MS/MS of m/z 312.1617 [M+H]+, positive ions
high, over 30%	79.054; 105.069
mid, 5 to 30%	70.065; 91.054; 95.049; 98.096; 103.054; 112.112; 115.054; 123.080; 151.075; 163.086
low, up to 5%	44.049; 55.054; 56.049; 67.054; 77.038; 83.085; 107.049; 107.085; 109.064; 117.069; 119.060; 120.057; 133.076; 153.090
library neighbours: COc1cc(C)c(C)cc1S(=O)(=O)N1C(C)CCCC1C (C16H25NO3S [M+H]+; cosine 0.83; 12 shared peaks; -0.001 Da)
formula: C16H25NO3S
fragments: 123.080 C8H11O+; 115.054 C9H7+; 112.112 C7H14N+; 105.069 C8H9+; 103.054 C8H7+; 98.096 C6H12N+; 91.054 C7H7+; 79.054 C6H7+
groups: methoxy, sulfonamide, benzene ring, piperidine
smiles: COc1c(C)cc(S(=O)(=O)N2CC(C)CC(C)C2)cc1C
name: 1-[(4-methoxy-3,5-dimethylphenyl)sulfonyl]-3,5-dimethylpiperidine
instrument: Orbitrap ID-X
collision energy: NCE 60%
